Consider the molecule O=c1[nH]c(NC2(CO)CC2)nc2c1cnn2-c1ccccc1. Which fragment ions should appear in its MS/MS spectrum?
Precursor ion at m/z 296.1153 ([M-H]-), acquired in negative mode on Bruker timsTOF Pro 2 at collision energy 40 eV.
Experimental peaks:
major: 111.0556 141.0455 226.0733 238.0732
moderate: 81.0447 82.0163 83.0608 183.0665 184.0513 211.0628 250.0729 268.1198
